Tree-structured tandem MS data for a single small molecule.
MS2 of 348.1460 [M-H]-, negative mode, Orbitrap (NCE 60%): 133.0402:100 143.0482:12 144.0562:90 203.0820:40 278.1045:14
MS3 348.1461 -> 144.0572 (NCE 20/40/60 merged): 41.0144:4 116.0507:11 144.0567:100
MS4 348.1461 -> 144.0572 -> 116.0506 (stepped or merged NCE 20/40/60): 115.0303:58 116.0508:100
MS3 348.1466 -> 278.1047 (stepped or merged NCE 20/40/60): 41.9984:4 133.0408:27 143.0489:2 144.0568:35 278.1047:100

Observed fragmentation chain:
C19H18N5O2- -(C11H12N2O2)-> C8H6N3- -(N2)-> C8H6N-
C19H18N5O2- -(C4H6O)-> C15H12N5O-
- Elemental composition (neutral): C19H19N5O2
- Connectivity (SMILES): CC(C)C(=O)Nc1cccc(NC(=O)c2cccc(-c3ncn[nH]3)c2)c1
